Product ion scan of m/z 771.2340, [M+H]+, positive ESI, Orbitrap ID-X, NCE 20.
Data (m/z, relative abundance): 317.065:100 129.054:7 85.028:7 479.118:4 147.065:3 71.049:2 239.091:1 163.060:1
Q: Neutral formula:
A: C34H42O20
Q: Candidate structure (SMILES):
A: COc1cc(-c2oc3cc(O)cc(O)c3c(=O)c2OC2OC(COC3OC(C)C(O)C(O)C3O)C(O)C(O)C2OC2OC(C)C(O)C(O)C2O)ccc1O
Q: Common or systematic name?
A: Typhaneoside
